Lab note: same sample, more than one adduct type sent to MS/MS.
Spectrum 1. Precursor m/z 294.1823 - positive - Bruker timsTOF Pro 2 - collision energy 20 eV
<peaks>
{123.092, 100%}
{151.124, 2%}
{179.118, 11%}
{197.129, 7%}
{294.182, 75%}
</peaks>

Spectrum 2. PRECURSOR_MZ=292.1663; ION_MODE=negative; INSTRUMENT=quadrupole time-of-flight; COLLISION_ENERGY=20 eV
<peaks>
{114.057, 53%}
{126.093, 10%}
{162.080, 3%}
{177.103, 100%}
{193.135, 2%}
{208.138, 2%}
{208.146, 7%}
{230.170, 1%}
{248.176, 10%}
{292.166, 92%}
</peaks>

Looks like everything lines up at 293.1750 from 294.1823 as [M+H]+, 293.1736 from 292.1663 as [M-H]- neutral.
- What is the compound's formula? C15H23N3O3
- Which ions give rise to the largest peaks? from the [M+H]+ precursor, 179.118 C10H15N2O+; 123.092 C7H11N2+
- Which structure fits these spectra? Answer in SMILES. Cc1nn(C)c(C)c1CC(C)C(=O)N(CC(=O)O)C1CC1
